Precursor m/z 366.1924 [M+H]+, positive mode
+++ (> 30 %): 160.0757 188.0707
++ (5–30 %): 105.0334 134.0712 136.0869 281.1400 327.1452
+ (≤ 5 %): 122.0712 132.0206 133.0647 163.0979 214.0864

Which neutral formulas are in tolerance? C20H23N5O2 (-0.1 ppm), C16H28FNO7 (+0.4 ppm), C17H32FNO2S2 (-2.0 ppm), C15H26F3N5S (-2.7 ppm), C15H23F4N5O (+3.4 ppm); 20 CHNOPSFCl formulas within 5 ppm
Elemental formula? C20H23N5O2
Ion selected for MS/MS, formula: C20H24N5O2+
Product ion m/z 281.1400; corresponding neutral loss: C4H7NO
Tentative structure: O=C(NC1CC1)c1ccc(C(=O)N2CCCN(c3cccnn3)CC2)cc1
MS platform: Orbitrap ID-X
Energy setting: 45% (normalized)
